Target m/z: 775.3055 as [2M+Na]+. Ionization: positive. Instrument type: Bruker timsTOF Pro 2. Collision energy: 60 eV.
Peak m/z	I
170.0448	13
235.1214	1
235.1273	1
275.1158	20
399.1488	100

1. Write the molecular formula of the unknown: C23H21FN2O2
2. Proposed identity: 5-fluoro-N-[(2-methylphenyl)methyl]-N-[(pyridin-2-yl)methyl]-2,3-dihydro-1-benzofuran-2-carboxamide
3. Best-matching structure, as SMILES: Cc1ccccc1CN(Cc1ccccn1)C(=O)C1Cc2cc(F)ccc2O1
